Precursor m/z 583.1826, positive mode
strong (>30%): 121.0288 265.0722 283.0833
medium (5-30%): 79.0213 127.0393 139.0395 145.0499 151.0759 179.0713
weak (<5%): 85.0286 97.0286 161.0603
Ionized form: [M+H-H2O]+. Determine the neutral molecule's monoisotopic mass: 600.1843. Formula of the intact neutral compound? C30H32O13. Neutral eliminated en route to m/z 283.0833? C17H16O5. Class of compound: Prenol lipids. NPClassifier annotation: Terpenoids > Monoterpenoids > Pinane monoterpenoids. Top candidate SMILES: OC1C(OC23CC4C5(O)CC2(C)OC(O5)C43COC(=O)c2ccccc2)OC(COC(=O)c2ccc(O)cc2)C(O)C1O. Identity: mudanpioside C. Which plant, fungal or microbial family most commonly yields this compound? Paeoniaceae. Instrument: Orbitrap ID-X. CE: 20% (normalized).
